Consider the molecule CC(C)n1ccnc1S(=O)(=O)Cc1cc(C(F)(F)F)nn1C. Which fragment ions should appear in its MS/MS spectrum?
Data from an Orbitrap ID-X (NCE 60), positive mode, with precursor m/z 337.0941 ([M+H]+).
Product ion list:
{54.0336, 2} {69.0444, 21}[C3H5N2+]
{81.0444, 35}[C4H5N2+] {95.0600, 3}[C5H7N2+]
{110.0208, 5} {111.0913, 4}[C6H11N2+]
{116.0303, 3}[C5H4F2N+] {143.0413, 5}[C6H5F2N2+]
{161.0819, 4} {163.0474, 100}[C6H6F3N2+]
{164.0616, 2} {181.0581, 2}
{184.0678, 11} {211.0788, 8}
